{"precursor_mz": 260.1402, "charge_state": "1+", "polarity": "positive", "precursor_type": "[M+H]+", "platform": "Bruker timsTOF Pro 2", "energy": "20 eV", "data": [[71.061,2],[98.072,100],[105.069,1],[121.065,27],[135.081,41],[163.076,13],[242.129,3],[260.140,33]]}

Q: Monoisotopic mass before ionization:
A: 259.1321
Q: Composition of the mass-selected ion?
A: C14H18N3O2+
Q: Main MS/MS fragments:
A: 135.081 C9H11O+, 121.065 C8H9O+, 98.072 C4H8N3+
Q: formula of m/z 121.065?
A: C8H9O+
Q: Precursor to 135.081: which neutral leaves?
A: C5H7N3O
Q: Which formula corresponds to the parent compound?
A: C14H17N3O2
Q: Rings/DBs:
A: 8
Q: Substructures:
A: amide, methoxy, benzene ring, pyrazole
Q: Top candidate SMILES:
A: COc1cccc(CCC(=O)Nc2cnn(C)c2)c1
